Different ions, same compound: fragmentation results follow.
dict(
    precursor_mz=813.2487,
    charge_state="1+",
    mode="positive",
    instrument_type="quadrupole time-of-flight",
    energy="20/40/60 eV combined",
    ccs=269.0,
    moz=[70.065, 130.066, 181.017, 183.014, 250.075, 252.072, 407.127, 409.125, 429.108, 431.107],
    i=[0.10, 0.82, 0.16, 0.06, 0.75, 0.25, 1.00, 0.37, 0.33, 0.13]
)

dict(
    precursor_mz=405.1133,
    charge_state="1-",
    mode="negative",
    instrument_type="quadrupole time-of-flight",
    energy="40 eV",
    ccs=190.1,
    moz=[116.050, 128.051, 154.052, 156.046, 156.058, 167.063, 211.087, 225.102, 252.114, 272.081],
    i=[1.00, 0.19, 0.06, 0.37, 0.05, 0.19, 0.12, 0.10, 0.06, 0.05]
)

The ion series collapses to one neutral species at 406.1207 from 813.2487 as [2M+H]+, 406.1206 from 405.1133 as [M-H]-.
{"formula": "C22H19ClN4O2", "fragments": "from the [M-H]- precursor, 225.102 C14H13N2O-; 211.087 C13H11N2O-; 156.046 C10H6NO-; 128.051 C9H6N-; 116.050 C8H6N-", "smiles": "O=C(Cc1c[nH]c2ccccc12)N(Cc1nnc(-c2ccccc2Cl)o1)C1CC1"}
